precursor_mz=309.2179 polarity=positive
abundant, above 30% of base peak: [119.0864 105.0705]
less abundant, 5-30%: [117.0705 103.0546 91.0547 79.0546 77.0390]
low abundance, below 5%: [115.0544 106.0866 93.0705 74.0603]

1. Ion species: [M+H]+
2. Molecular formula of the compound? C17H28N2O3
3. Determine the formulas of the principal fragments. 105.0705 C8H9+; 103.0546 C8H7+; 91.0547 C7H7+; 79.0546 C6H7+; 77.0390 C6H5+
4. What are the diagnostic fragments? 91.0547 = benzyl/tropylium; 77.0390 = phenyl
5. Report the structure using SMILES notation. COCC(O)CNC(=O)NC(c1ccccc1C)C(C)(C)C
6. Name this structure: 1-[2,2-dimethyl-1-(2-methylphenyl)propyl]-3-(2-hydroxy-3-methoxypropyl)urea
7. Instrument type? Bruker timsTOF Pro 2
8. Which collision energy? 60 eV
9. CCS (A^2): 174.6
